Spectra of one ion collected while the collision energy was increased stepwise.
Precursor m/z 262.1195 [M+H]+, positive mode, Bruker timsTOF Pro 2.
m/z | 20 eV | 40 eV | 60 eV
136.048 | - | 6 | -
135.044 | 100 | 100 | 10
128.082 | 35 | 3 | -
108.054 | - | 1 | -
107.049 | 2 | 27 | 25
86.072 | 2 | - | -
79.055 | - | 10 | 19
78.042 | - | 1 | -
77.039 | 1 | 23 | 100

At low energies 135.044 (C8H7O2+) dominates the spectrum; 77.039 (C6H5+) does so at high energies.
Exercise: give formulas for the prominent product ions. 135.044 C8H7O2+, 128.082 C5H10N3O+, 107.049 C7H7O+, 79.055 C6H7+, 77.039 C6H5+
Give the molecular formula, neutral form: C13H15N3O3
Top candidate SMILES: Cc1ccc(O)c(C(=O)N(C)Cc2noc(C)n2)c1
